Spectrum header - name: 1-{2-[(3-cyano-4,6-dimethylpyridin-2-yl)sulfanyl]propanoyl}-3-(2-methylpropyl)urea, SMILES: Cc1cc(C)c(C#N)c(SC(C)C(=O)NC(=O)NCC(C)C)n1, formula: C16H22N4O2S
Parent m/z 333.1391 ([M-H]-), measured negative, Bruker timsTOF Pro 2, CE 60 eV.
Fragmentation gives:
intense: m/z 131.062 138.039 187.033
moderate: m/z 104.050 104.052 115.089 149.016 191.064 217.044
faint: m/z 116.050
CCS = 185.1
